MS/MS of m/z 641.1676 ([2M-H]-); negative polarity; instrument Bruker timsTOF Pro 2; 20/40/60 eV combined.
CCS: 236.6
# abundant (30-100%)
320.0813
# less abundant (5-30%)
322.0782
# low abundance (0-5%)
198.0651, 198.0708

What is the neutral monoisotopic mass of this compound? 321.0880. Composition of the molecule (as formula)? C15H16ClN3O3. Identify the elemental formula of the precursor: C30H31Cl2N6O6-. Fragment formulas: 320.0813 C15H15ClN3O3-. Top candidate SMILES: CC(CNC(=O)c1cn(C)nc1-c1ccccc1Cl)C(=O)O. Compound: 3-{[3-(2-chlorophenyl)-1-methyl-1H-pyrazol-4-yl]formamido}-2-methylpropanoic acid.
